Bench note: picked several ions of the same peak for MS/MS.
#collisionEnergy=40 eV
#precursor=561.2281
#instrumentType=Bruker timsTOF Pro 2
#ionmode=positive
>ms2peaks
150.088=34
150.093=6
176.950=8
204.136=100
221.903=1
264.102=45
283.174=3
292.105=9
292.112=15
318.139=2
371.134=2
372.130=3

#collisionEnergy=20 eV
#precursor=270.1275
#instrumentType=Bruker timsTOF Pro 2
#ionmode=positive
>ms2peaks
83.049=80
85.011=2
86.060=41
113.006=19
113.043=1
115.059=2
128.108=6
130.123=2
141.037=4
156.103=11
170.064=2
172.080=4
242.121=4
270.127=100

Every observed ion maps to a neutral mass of 269.1194 from 561.2281 as [2M+Na]+, 269.1202 from 270.1275 as [M+H]+.
Formula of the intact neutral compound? C12H19N3O2S. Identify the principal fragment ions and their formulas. from the [2M+Na]+ precursor, 150.088 C7H13NNaO+. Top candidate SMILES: CCc1nnsc1C(=O)N(CC)CC1CCOC1.
